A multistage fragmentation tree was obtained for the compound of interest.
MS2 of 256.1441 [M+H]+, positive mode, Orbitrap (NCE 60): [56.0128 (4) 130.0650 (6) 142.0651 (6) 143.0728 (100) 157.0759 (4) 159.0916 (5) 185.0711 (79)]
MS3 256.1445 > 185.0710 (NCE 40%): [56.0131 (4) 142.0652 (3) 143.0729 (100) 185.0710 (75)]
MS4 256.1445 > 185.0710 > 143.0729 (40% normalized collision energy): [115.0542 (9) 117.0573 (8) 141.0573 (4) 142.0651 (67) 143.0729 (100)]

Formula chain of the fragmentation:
C15H18N3O+ -(C4H9N)-> C11H9N2O+ -(CNO)-> C10H9N+
Provide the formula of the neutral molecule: C15H17N3O. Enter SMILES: c1cc2ncccc2cc1CNC(=O)NCC1CC1.
